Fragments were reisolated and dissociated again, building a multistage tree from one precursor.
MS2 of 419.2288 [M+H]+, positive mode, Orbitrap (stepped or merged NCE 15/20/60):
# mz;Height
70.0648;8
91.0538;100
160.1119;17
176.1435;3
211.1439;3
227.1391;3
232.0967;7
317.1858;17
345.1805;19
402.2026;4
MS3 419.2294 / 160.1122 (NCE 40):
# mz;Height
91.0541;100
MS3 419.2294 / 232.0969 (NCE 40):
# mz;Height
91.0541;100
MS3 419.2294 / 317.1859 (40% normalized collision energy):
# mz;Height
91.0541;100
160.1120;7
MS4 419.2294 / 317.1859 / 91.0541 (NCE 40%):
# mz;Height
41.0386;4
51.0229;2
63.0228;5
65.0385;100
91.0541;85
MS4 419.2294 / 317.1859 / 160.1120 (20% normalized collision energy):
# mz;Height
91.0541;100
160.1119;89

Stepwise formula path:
C21H31N4O5+, minus C10H17N3O5 gives C11H14N+
C21H31N4O5+, minus C8H17N3O2 gives C13H14NO3+
C21H31N4O5+, minus C3H6N2O2 gives C18H25N2O3+, minus C11H18N2O3 gives C7H7+
C21H31N4O5+, minus C3H6N2O2 gives C18H25N2O3+, minus C7H11NO3 gives C11H14N+
Question: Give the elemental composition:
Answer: C21H30N4O5
Question: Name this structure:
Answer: Z-Pro-leu-gly-NH2
Question: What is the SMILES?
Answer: CC(C)CC(NC(=O)C1CCCN1C(=O)OCc1ccccc1)C(=O)NCC(N)=O
